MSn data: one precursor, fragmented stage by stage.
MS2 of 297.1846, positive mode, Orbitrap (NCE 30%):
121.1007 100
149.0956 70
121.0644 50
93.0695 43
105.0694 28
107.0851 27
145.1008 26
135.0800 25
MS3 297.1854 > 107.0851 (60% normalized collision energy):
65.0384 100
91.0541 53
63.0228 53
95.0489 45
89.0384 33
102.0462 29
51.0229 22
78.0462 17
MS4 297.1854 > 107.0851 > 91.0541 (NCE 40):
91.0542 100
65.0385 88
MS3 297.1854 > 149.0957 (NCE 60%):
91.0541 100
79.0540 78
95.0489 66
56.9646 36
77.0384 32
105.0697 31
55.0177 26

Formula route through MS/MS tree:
C20H25O2+ -(C12H14O2)-> C8H11+ -(CH4)-> C7H7+
C20H25O2+ -(C10H12O)-> C10H13O+
Give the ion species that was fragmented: [M+H]+. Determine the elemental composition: C20H24O2. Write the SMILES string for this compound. C=C1CC2C(CCC3(C)C(=O)CCC23)C2(C)C=CC(=O)C=C12. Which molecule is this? Exemestane.
